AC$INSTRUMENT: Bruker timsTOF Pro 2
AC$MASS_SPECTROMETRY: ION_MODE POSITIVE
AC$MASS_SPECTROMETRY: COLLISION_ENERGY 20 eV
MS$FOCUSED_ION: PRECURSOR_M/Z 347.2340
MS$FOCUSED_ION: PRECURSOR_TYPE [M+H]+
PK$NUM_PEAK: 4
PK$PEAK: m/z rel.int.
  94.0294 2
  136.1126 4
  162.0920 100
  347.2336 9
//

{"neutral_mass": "346.2256", "candidate_formulas": "C20H30N2O3 (+3.1 ppm), C18H27FN6 (-4.0 ppm), C17H34N2O3S (-6.6 ppm), C13H27FN8O2 (+7.6 ppm), C20H33ClF2 (+8.2 ppm); 19 CHNOPSFCl formulas within 10 ppm", "formula": "C20H30N2O3", "smiles": "CCOC1CC(NC(=O)c2cccn2C2CCCC2)C12CCOCC2", "name": "1-cyclopentyl-N-[(1R,3R)-3-ethoxy-7-oxaspiro[3.5]nonan-1-yl]-1H-pyrrole-2-carboxamide"}
